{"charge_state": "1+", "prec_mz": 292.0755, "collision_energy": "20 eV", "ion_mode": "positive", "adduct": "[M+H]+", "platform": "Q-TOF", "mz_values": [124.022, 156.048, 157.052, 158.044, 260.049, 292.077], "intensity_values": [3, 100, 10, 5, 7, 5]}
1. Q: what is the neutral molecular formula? C13H13N3O3S
2. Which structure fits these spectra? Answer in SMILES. c1sc(C(C)OC)nc1Cn1c(=O)oc2cccnc21
